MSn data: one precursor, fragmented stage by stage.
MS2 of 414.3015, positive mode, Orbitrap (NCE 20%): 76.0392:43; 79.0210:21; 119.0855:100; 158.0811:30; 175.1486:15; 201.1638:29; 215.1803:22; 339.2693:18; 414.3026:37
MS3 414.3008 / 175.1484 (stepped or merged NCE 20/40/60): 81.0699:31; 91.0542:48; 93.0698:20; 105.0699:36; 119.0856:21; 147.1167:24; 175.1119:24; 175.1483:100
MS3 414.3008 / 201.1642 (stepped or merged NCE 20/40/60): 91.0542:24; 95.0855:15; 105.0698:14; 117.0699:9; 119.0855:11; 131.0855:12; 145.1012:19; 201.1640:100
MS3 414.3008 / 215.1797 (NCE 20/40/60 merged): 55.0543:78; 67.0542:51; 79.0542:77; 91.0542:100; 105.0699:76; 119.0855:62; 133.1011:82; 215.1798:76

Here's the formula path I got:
C26H40NO3+, minus C13H21NO3 gives C13H19+
C26H40NO3+, minus C11H19NO3 gives C15H21+
C26H40NO3+, minus C10H17NO3 gives C16H23+
- Ionization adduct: [M+H-2H2O]+
- Candidate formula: C26H43NO5
- SMILES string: CC(CCC(=O)NCC(=O)O)C1CCC2C3C(O)CC4CC(O)CCC4(C)C3CCC12C
- Genus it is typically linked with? Homo
